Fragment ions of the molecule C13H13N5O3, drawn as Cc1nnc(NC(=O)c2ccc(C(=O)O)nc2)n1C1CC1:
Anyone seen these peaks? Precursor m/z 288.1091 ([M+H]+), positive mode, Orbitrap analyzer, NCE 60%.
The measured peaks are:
>30%: 41.0384 [C3H5+] 78.0335 [C5H4N+] 106.0284 [C6H4NO+] 165.0771 [C7H9N4O+] | 5-30%: 51.0227 96.0441 [C5H6NO+] 173.0696 [C8H7N5+] 201.0647 202.0725 [C9H8N5O+]
